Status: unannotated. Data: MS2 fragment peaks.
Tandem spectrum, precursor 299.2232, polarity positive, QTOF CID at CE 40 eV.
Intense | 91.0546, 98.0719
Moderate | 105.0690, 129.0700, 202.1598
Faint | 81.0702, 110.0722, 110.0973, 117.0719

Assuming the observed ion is [M+H]+, M is 299.2232 - 1.0073 = 298.2159 Da.
We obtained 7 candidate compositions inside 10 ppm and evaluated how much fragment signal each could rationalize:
C18H26N4 +0.6 ppm, 97%
C15H27FN4O -3.2 ppm, 81%
C17H30O4 +5.1 ppm, 16%
C18H31FS +9.6 ppm, 23%
Formula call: C18H26N4 | +0.6 ppm | RDBE 8
Reading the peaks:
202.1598 C14H20N+, loss of C4H7N3
129.0700 C10H9+, loss of C8H18N4
110.0973 C7H12N+, loss of C11H15N3
110.0722 C5H8N3+, loss of C13H19N
105.0690 C8H9+, loss of C10H18N4
98.0719 C4H8N3+, loss of C14H19N
91.0546 C7H7+, loss of C11H20N4; benzyl/tropylium
Bond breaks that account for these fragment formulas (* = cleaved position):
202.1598 *CNC1CCCCC1Cc1ccccc1
129.0700 *CCC(*)Cc1ccccc1
110.0722 *Cc1nnc(C)n1C
105.0690 *C(*)Cc1ccccc1
Compound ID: 2-benzyl-N-[(4,5-dimethyl-4H-1,2,4-triazol-3-yl)methyl]cyclohexan-1-amine; molecular formula C18H26N4; SMILES Cc1nnc(CNC2CCCCC2Cc2ccccc2)n1C
Isomeric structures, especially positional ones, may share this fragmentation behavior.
